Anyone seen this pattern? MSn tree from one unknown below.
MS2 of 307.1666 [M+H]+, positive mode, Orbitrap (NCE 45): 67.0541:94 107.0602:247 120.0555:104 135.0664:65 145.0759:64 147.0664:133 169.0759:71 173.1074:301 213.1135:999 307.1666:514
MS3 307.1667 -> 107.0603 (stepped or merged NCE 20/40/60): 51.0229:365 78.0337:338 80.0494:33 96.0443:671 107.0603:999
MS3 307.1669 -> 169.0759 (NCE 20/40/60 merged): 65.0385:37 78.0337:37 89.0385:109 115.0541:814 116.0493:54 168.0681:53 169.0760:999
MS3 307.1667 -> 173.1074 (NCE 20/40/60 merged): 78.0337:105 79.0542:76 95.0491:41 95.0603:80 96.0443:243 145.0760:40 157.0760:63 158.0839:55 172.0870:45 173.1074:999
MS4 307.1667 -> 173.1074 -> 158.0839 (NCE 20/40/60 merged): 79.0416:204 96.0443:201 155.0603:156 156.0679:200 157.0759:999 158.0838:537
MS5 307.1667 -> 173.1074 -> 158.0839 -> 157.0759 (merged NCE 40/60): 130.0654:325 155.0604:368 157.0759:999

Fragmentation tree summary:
C17H19N6+ -(C11H12N4)-> C6H7N2+
C17H19N6+ -(C6H10N4)-> C11H9N2+
C17H19N6+ -(C6H6N4)-> C11H13N2+ -(CH3)-> C10H10N2+ -(H)-> C10H9N2+
- Formula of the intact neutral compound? C17H18N6
- Putative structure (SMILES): c1ccc(N2CC3CCN(c4ccc5nccn5n4)C3C2)nc1
